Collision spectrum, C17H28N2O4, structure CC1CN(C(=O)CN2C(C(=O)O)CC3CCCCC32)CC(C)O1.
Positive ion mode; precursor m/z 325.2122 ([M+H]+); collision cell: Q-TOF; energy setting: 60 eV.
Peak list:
67.0547:49 79.0547:58 81.0702:56 88.0396:58 91.0547:40 95.0859:36 107.0860:21 109.1015:73 119.0862:23 136.1127:100 154.1233:32 182.1185:42
CCS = 181.4
